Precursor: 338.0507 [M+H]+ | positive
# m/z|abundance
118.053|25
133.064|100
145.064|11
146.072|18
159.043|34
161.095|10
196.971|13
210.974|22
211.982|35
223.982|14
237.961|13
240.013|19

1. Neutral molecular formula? C14H16BrN3O2
2. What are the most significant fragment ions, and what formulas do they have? 240.013 C9H11BrN3+, 237.961 C8H5BrN3O+, 223.982 C8H7BrN3+, 211.982 C7H7BrN3+, 196.971 C7H6BrN2+
3. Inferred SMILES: CCn1c(NC(=O)C2CCOC2)nc2ccc(Br)cc21
4. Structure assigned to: N-(6-bromo-1-ethyl-1H-1,3-benzodiazol-2-yl)oxolane-3-carboxamide
5. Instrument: Bruker timsTOF Pro 2
6. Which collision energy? 60 eV
7. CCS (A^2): 169.0
